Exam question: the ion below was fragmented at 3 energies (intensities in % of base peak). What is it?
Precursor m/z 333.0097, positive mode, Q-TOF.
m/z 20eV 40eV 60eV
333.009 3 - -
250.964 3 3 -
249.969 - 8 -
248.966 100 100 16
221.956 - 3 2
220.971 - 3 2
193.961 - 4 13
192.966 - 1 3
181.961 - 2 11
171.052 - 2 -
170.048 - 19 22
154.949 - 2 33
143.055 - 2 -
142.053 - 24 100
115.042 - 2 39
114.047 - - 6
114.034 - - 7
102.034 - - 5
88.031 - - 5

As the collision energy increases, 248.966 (C10H6BrN2O+) gives way to 142.053 (C9H6N2+) as the dominant ion.
Ionized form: [M+H]+. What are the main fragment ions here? 248.966 C10H6BrN2O+, 154.949 C6H4Br+, 142.053 C9H6N2+. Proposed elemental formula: C12H9BrN6O. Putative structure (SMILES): O=C(Nc1nnc[nH]1)c1cnn(-c2ccc(Br)cc2)c1. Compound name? 1-(4-bromophenyl)-N-(4H-1,2,4-triazol-3-yl)-1H-pyrazole-4-carboxamide.
